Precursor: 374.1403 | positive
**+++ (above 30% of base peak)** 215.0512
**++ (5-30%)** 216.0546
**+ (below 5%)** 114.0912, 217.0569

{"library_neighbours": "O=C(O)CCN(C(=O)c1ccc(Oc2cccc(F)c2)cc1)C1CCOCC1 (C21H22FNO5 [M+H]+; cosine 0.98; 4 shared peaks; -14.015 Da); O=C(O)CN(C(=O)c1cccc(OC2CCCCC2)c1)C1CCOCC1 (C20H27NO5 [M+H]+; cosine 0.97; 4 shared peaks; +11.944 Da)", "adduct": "[M+H]+", "candidate_formulas": "C20H20FNO5 (+1.3 ppm), C17H21F2NO6 (-1.8 ppm), C21H16FN5O (-2.3 ppm), C13H21Cl2N9 (+8.9 ppm); 93 CHNOPSFCl formulas within 10 ppm", "formula": "C20H20FNO5", "rdbe": "11", "smiles": "O=C(O)CN(C(=O)c1ccc(Oc2cccc(F)c2)cc1)C1CCOCC1", "name": "2-{1-[4-(3-fluorophenoxy)phenyl]-N-(oxan-4-yl)formamido}acetic acid", "instrument": "Bruker timsTOF Pro 2", "collision_energy": "20 eV", "ccs": "191.8"}
